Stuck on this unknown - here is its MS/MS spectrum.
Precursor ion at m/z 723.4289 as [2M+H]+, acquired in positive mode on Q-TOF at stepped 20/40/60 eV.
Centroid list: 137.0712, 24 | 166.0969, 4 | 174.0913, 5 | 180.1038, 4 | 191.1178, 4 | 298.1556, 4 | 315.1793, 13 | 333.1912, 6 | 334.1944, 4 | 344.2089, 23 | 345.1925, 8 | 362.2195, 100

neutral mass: 361.2114
precursor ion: C36H55N10O6+
fragments: 362.2195 C18H28N5O3+, 344.2089 C18H26N5O2+, 137.0712 C7H9N2O+
formula: C18H27N5O3
rdbe: 8
groups: amide, secondary amine, piperidine, pyrazole
smiles: CC(C)n1cc(C(=O)NCC23CC(C(N)=O)(C2)C2(CCNCC2)O3)cn1
